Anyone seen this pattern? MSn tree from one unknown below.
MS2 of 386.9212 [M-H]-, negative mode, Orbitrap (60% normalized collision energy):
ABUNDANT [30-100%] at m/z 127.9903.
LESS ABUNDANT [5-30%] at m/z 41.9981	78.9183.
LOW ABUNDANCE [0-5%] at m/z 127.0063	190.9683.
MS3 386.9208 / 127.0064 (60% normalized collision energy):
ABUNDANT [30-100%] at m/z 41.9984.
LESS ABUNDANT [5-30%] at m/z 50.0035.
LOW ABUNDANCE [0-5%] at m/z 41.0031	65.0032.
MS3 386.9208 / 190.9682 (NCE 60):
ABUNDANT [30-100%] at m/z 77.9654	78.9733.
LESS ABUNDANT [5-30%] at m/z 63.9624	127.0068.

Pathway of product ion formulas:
C13H9BrClN2O3S-, minus C8H5BrO gives C5H4ClN2O2S-
Formula	C13H10BrClN2O3S
Smiles	O=C(Cc1ccc(Br)cc1)NS(=O)(=O)c1ccc(Cl)cn1
